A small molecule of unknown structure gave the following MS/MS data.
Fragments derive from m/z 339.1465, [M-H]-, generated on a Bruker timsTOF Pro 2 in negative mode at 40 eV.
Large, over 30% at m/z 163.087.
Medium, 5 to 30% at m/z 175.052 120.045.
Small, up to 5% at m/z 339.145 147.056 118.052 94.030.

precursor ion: C18H19N4O3-
formula: C18H20N4O3
rdbe: 11
groups: amide, aniline nitrogen, benzene ring, pyridine, morpholine
smiles: NC(=O)c1ccc(CNC(=O)c2cncc(N3CCOCC3)c2)cc1
